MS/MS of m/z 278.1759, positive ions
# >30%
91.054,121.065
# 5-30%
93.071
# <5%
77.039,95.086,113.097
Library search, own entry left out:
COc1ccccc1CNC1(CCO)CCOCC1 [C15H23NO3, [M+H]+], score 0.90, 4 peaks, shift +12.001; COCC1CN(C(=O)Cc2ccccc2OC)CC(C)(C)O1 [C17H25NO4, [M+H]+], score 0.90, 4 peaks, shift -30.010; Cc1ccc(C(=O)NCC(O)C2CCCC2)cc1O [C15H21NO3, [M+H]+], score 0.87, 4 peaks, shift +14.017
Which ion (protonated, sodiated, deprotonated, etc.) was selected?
[M+H]+
Formula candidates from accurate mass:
C9H23N7OS (+0.5 ppm), C13H24FNO4 (-1.1 ppm), C16H23NO3 (+3.0 ppm), C14H25F2NS (+3.8 ppm), C10H24N5O2P (+6.7 ppm); 9 CHNOPSFCl formulas within 10 ppm
State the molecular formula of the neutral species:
C16H23NO3
Which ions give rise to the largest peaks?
121.065 C8H9O+, 93.071 C7H9+, 91.054 C7H7+
Annotated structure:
CCC1OCCCC1C(=O)NCc1ccccc1OC
Which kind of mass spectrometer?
Bruker timsTOF Pro 2
CE:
40 eV
CCS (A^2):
164.6
